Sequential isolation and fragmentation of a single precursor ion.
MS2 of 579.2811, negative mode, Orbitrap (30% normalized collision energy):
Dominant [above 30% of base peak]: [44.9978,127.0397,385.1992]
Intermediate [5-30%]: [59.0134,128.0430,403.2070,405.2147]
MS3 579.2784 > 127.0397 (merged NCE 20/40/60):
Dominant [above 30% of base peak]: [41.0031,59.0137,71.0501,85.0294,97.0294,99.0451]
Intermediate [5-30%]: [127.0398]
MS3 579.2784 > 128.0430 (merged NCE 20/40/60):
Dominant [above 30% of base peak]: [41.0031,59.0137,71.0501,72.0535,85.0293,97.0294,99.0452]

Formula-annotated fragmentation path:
C30H43O11- -(C24H36O8)-> C6H7O3-
- What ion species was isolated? [M+HCOO]-
- Predicted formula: C29H42O9
- Biosynthesis-based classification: Terpenoids; Steroids
- Please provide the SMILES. CC1OC(OC2CCC3(C=O)C4CCC5(C)C(C6=CC(=O)OC6)CCC5(O)C4CCC3(O)C2)CC(O)C1O
- Reported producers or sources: Corchorus olitorius, Strophanthus kombe, Erysimum diffusum and 13 more
